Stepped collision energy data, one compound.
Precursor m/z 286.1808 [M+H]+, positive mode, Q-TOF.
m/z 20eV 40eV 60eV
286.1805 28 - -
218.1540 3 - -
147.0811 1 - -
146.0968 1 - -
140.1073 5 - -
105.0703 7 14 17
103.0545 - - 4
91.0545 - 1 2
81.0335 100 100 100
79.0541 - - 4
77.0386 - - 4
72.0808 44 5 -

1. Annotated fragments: 105.0703 C8H9+; 81.0335 C5H5O+; 72.0808 C4H10N+
2. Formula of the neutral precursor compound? C18H23NO2
3. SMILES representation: CC(CC(=O)N(Cc1ccco1)C(C)C)c1ccccc1
